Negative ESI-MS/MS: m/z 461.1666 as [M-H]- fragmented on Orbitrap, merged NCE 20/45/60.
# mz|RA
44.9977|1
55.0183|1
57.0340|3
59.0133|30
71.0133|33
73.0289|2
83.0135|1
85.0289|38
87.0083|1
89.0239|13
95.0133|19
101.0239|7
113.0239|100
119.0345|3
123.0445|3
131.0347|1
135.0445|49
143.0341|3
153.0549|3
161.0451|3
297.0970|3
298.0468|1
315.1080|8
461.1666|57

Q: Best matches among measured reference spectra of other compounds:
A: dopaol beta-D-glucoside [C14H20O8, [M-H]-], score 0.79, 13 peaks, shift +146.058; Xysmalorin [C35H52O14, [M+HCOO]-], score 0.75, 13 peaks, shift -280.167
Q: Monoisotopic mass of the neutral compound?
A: 462.1737
Q: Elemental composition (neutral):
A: C20H30O12
Q: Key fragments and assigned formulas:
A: 135.0445 C8H7O2-, 113.0239 C5H5O3-, 85.0289 C4H5O2-
Q: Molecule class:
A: Organooxygen compounds
Q: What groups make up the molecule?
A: phenol; alcohol; glycoside; benzene ring
Q: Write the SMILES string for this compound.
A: CC1OC(OC2C(O)C(CO)OC(OCCc3ccc(O)c(O)c3)C2O)C(O)C(O)C1O
Q: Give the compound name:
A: Verbasoside
Q: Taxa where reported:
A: Rehmannia glutinosa, Barleria strigosa, among others
